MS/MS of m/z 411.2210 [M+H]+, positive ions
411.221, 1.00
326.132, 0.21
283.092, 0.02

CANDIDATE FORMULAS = C21H32FN2O3P (+0.6 ppm), C23H30N4OS (-0.8 ppm), C20H28F2N4O3 (+1.9 ppm), C17H33Cl2FN6 (+2.3 ppm), C14H30F4N4O5 (-3.7 ppm); 44 CHNOPSFCl formulas within 5 ppm
FORMULA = C23H30N4OS
FRAGMENTS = 326.132 C18H20N3OS+
GROUPS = amide, tertiary amine, thioether, benzene ring, pyridine, piperidine
SMILES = O=C(NCCN1CCCCC1)c1ccc(-c2ccc(N3CCSCC3)nc2)cc1
NAME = N-[2-(PIPERIDIN-1-YL)ETHYL]-4-[6-(THIOMORPHOLIN-4-YL)PYRIDIN-3-YL]BENZAMIDE
INSTRUMENT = Orbitrap ID-X
COLLISION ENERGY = 20% (normalized)
